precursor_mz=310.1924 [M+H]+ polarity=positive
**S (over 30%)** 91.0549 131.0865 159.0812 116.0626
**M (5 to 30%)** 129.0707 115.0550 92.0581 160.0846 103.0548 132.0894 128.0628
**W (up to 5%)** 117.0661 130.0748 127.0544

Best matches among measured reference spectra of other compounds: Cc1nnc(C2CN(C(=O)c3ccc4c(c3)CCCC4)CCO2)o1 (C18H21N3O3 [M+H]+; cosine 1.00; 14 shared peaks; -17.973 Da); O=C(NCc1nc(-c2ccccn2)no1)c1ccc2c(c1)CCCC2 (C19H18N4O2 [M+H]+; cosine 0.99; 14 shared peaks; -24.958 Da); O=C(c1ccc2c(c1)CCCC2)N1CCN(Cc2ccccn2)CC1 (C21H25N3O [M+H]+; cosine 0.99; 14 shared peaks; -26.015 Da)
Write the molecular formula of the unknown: C19H23N3O
Any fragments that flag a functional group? 91.0549 = benzyl/tropylium
Moieties: amide; benzene ring; piperidine; pyrazole
Structure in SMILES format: O=C(c1ccc2c(c1)CCCC2)N1CCCC(c2ccn[nH]2)C1
Instrument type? Bruker timsTOF Pro 2
Which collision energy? 60 eV
Collision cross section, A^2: 177.5
